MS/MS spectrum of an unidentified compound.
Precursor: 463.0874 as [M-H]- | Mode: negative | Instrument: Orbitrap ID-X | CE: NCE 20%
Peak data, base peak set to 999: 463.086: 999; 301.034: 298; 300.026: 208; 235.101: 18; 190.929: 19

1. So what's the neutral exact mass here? 464.0955
2. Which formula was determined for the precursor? C21H19O12-
3. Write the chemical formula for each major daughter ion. 301.034 C15H9O7-, 300.026 C15H8O7-
4. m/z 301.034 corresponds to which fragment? C15H9O7-
5. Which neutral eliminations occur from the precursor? C6H10O5 (an anhydrohexose) to 301.034
6. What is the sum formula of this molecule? C21H20O12
7. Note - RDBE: 12
8. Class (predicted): Flavonoid glycosides
9. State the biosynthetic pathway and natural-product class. Shikimates and Phenylpropanoids / Flavonoids
10. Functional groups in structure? phenol, alcohol, glycoside, benzene ring
11. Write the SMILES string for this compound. c1(O)cc(O)cc2oc(-c3ccc(O)c(O)c3)c(OC3OC(CO)C(O)C(O)C3O)c(=O)c12
